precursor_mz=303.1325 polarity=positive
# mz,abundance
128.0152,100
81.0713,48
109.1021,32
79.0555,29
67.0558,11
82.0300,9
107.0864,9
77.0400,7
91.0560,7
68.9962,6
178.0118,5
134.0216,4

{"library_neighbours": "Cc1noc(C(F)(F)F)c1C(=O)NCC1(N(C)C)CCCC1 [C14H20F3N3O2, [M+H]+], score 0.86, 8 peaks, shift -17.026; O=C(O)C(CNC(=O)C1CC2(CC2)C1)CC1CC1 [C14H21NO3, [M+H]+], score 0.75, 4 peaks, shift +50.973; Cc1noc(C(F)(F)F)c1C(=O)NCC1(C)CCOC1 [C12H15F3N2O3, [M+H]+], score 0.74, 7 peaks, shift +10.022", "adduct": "[M+H]+", "formula": "C14H17F3N2O2", "fragments": "178.0118 C6H3F3NO2+, 134.0216 C5H3F3N+, 109.1021 C8H13+, 81.0713 C6H9+, 67.0558 C5H7+", "name": "N-[(1-cyclopropylcyclobutyl)methyl]-3-methyl-5-(trifluoromethyl)-1,2-oxazole-4-carboxamide", "smiles": "N(CC1(C2CC2)CCC1)C(=O)c1c(C)noc1C(F)(F)F", "instrument": "Bruker timsTOF Pro 2", "collision_energy": "60 eV"}
